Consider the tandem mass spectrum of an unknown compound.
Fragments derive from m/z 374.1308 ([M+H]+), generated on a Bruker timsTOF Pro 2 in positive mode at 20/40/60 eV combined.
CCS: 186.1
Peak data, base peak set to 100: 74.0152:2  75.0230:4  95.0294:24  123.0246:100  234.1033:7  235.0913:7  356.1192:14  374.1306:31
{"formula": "C22H16FN3O2", "smiles": "Cc1ccc(NC(=O)c2cccc(F)c2)c(-c2nc3ccccc3nc2O)c1", "name": "3-fluoro-N-[2-(3-hydroxyquinoxalin-2-yl)-4-methylphenyl]benzamide"}
